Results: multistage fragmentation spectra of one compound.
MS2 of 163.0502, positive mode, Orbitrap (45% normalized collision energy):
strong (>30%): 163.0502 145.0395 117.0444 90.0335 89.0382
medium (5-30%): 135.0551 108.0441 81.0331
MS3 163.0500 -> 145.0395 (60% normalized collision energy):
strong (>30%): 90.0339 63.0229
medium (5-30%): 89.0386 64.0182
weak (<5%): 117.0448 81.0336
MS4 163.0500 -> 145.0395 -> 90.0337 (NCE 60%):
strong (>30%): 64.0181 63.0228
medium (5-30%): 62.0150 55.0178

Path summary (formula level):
C8H7N2O2+ -(H2O)-> C8H5N2O+ -(C2HNO)-> C6H4N+
Q: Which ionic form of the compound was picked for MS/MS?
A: [M+H]+
Q: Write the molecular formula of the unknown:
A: C8H6N2O2
Q: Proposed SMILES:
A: O=C(O)c1n[nH]c2ccccc12
Q: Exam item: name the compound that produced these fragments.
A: Indazole-3-carboxylic acid
